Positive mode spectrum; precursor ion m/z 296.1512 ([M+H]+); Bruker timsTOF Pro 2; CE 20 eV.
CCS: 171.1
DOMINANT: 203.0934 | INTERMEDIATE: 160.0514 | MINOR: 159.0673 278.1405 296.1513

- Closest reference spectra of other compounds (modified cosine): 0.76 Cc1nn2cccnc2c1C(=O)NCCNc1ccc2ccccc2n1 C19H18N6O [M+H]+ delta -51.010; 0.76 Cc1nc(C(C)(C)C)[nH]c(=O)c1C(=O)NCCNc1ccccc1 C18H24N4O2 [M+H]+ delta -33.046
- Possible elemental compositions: C16H17N5O (+2.1 ppm), C8H18F5N5O (+2.6 ppm), C16H25NS2 (+3.7 ppm), C13H23F2NO2S (+7.3 ppm); 20 CHNOPSFCl formulas within 10 ppm
- Elemental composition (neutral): C16H17N5O
- The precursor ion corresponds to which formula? C16H18N5O+
- SMILES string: Cc1nn2cccnc2c1C(=O)NCCNc1ccccc1
